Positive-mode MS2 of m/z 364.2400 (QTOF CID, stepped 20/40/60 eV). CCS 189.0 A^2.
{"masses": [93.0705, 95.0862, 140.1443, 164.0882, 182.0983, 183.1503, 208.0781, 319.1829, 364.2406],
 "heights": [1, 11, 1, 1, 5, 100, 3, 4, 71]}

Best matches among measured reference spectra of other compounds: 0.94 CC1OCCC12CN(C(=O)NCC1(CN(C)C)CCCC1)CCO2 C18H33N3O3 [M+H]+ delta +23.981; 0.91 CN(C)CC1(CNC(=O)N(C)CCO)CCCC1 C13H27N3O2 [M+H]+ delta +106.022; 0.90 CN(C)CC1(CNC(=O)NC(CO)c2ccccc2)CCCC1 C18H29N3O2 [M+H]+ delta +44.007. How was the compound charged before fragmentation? [M+H]+. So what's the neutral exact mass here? 363.2322. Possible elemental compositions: C20H30FN3O2 (+1.4 ppm), C10H28F3N9O2 (+2.5 ppm), C19H35ClFNO2 (-3.6 ppm), C23H29N3O (+4.6 ppm), C25H30FN (-9.6 ppm); 23 CHNOPSFCl formulas within 10 ppm. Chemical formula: C20H30FN3O2. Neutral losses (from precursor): C2H7N (dimethylamine or ethylamine) to 319.1829. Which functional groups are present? tertiary amine, urea, benzene ring, morpholine, aryl fluoride. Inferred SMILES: CN(C)CC1(CNC(=O)N2CCOC(c3cccc(F)c3)C2)CCCC1. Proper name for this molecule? N-({1-[(dimethylamino)methyl]cyclopentyl}methyl)-2-(3-fluorophenyl)morpholine-4-carboxamide.
